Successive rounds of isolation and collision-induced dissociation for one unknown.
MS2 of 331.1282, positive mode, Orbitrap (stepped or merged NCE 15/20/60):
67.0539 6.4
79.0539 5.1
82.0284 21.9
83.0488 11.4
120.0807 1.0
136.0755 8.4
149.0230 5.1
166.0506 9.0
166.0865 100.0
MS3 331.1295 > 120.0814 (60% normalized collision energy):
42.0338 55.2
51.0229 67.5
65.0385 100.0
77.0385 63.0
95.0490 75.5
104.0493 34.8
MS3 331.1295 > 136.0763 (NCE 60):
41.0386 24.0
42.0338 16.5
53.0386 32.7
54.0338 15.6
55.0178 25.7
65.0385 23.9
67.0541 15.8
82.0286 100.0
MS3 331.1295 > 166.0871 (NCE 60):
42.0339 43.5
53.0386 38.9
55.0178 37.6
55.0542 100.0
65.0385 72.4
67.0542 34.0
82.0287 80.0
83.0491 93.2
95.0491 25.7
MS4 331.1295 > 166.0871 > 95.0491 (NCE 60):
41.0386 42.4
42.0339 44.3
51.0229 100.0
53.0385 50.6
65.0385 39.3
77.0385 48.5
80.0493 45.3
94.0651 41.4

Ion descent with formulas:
C17H19N2O5+ -(C9H9NO5)-> C8H10N+
C17H19N2O5+ -(C9H9NO4)-> C8H10NO+
C17H19N2O5+ -(C8H7NO3)-> C9H12NO2+ -(C3H5NO)-> C6H7O+
Adduct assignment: [M+H]+
What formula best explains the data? C17H18N2O5
Give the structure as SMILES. Cc1cc(C2(NC(=O)c3cccc(C(=O)O)c3)CCOCC2)on1
Known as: 3-{[4-(3-methyl-1,2-oxazol-5-yl)oxan-4-yl]carbamoyl}benzoic acid
